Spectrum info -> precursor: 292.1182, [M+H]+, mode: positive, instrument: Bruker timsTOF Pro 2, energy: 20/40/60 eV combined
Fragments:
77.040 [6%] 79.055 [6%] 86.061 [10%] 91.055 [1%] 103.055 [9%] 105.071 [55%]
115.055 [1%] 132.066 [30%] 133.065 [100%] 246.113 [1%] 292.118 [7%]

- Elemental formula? C15H17NO5
- Connectivity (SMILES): O=C(O)C1COCCN1C(=O)C1CCOc2ccccc21
